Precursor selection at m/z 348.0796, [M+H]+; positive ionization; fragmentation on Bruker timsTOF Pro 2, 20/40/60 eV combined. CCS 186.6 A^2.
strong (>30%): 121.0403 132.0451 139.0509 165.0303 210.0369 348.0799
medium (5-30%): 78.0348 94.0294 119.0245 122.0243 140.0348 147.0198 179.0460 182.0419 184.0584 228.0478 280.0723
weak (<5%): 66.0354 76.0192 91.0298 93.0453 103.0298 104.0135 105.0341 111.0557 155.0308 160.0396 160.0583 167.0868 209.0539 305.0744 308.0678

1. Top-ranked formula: C16H11F2N3O4
2. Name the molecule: N-{3-[4-(difluoromethoxy)phenyl]-1,2-oxazol-5-yl}-2-oxo-1,2-dihydropyridine-4-carboxamide
3. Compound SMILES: O=C(Nc1cc(-c2ccc(OC(F)F)cc2)no1)c1cc[nH]c(=O)c1
